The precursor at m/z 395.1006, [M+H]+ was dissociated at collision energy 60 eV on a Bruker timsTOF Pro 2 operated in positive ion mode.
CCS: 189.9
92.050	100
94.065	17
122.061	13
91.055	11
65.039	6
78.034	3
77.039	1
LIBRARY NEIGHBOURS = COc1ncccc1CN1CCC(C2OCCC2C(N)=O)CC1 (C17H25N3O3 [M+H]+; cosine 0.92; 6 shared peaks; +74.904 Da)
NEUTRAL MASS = 394.0922
FORMULA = C20H18N4OS2
PRECURSOR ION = C20H19N4OS2+
RDBE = 14
GROUPS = methoxy; thioether; benzene ring; pyridine; thiophene
NAME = 3-({[4-benzyl-5-(thiophen-2-yl)-4H-1,2,4-triazol-3-yl]sulfanyl}methyl)-2-methoxypyridine
SMILES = COc1ncccc1CSc1nnc(-c2cccs2)n1Cc1ccccc1
